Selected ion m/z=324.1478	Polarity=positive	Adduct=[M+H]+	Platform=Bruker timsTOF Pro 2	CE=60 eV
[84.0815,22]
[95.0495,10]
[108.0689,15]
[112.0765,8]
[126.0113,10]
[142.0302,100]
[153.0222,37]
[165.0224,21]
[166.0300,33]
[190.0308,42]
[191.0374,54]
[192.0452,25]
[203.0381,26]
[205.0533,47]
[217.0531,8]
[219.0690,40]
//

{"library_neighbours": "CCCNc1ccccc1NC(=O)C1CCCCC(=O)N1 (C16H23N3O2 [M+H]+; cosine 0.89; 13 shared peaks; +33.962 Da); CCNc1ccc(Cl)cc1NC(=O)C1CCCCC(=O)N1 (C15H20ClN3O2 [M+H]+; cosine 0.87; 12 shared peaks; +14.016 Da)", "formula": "C16H22ClN3O2", "fragments": "219.0690 C12H12ClN2+, 205.0533 C11H10ClN2+, 203.0381 C11H8ClN2+, 191.0374 C10H8ClN2+, 165.0224 C8H6ClN2+, 153.0222 C7H6ClN2+, 142.0302 C9H4NO+, 84.0815 C5H10N+", "groups": "amide, lactam, aniline nitrogen, benzene ring, aryl chloride", "smiles": "CCCNc1ccc(Cl)cc1NC(=O)C1CCCCC(=O)N1", "name": "N-[5-chloro-2-(propylamino)phenyl]-7-oxoazepane-2-carboxamide"}
